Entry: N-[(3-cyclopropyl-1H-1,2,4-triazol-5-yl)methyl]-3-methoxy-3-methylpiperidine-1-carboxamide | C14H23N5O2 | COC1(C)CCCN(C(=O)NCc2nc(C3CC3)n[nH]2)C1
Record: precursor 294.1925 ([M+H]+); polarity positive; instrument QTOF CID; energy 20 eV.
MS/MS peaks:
98.0971; 515 (C6H12N+)
122.0719; 106 (C6H8N3+)
124.0764; 28 (C7H10NO+)
130.1231; 876 (C7H16NO+)
156.1024; 161 (C8H14NO2+)
165.0777; 999 (C7H9N4O+)
262.1667; 94 (C13H20N5O+)
294.1930; 253 (C14H24N5O2+)
